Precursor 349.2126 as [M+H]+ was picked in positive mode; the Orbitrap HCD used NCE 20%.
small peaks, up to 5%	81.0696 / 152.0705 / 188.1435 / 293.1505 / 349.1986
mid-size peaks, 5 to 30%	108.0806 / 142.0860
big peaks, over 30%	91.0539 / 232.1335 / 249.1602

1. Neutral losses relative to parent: C4H8 (butene) to 293.1505, C5H8O2 (C5H8O2 (Boc group as isobutene + CO2)) to 249.1602
2. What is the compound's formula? C19H28N2O4
3. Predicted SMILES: CC(C)(C)OC(=O)NC1CCCC(NC(=O)OCc2ccccc2)C1
4. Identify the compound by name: Benzyl tert-Butyl ((1S,3S)-cyclohexane-1,3-diyl)dicarbamate
